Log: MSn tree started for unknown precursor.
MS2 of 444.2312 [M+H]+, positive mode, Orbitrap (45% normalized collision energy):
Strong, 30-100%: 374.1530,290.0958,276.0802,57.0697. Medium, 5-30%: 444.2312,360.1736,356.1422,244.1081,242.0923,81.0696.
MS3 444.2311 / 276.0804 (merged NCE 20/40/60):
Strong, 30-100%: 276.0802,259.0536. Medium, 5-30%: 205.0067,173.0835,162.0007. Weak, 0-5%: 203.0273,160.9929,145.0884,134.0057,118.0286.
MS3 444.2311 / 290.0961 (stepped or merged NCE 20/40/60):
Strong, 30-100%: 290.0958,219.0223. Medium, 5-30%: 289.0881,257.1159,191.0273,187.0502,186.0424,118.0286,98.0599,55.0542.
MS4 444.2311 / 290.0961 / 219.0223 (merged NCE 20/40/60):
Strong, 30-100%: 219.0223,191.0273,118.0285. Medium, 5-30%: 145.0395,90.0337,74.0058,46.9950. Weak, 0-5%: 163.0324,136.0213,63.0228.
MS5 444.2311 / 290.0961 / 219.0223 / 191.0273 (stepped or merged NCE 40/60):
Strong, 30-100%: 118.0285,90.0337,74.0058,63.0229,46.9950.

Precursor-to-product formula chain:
C24H34N3O3S+, minus C11H20O gives C13H14N3O2S+
FORMULA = C24H33N3O3S
SMILES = C(CCCC)n1c(SCC(=O)C(C)(C)C)nc2cc(C(=O)N3CCCC3)ccc2c1=O
